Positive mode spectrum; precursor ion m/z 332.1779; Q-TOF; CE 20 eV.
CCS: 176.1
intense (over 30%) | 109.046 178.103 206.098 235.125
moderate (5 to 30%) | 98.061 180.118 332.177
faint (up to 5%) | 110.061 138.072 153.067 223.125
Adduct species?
[M+H]+
Monoisotopic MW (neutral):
331.1696
Formula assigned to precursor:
C18H23FN3O2+
Formula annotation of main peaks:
235.125 C13H16FN2O+; 206.098 C12H13FNO+; 178.103 C11H13FN+; 109.046 C7H6F+; 98.061 C5H8NO+
What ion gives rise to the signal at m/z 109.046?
C7H6F+
Interpret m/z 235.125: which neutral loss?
C5H7NO
Are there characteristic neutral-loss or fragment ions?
109.046 = fluorobenzyl
What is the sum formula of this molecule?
C18H22FN3O2
Unsaturation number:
9
Functional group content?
urea, benzene ring, aryl fluoride
What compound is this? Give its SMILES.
Cc1noc(C)c1CNC(=O)N(Cc1ccccc1F)C1CCC1
